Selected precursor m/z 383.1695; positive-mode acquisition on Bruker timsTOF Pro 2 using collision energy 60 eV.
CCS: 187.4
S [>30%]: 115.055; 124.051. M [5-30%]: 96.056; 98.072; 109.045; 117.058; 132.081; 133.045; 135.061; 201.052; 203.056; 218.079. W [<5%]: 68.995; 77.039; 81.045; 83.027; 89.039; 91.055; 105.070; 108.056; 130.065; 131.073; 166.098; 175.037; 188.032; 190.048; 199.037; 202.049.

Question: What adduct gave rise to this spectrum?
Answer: [M+H]+
Question: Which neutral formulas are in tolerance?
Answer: C18H21F3N4O2 (+1.5 ppm), C11H18F4N10O (+5.5 ppm), C13H27F4N2O4P (-5.8 ppm), C15H25F3N4O2S (-7.3 ppm); 93 CHNOPSFCl formulas within 10 ppm
Question: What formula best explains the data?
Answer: C18H21F3N4O2
Question: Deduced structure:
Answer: c1cc(OC(F)(F)F)cc(C2(NC(=O)Nc3cc(C)n(C(C)C)n3)CC2)c1
